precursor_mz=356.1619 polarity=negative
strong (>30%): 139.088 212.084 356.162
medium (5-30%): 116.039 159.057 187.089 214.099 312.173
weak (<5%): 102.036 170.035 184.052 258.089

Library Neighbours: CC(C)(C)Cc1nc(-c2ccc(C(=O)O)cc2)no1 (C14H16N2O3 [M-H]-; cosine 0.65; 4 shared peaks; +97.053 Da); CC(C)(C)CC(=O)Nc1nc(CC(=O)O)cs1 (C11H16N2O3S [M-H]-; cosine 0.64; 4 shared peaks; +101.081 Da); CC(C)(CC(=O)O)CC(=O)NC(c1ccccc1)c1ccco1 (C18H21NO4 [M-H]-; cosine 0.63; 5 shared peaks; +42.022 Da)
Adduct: [M-H]-
Neutral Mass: 357.1689
Formula: C19H23N3O4
Fragments: 214.099 C12H12N3O-, 212.084 C12H10N3O-, 139.088 C7H11N2O-
Smiles: CC(C)(C)Cc1nc(-c2cccc(C(=O)N3CCCC3C(=O)O)c2)no1
Name: 1-{3-[5-(2,2-dimethylpropyl)-1,2,4-oxadiazol-3-yl]benzoyl}pyrrolidine-2-carboxylic acid
Instrument: Bruker timsTOF Pro 2
Collision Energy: 20/40/60 eV combined
Ccs: 193.2
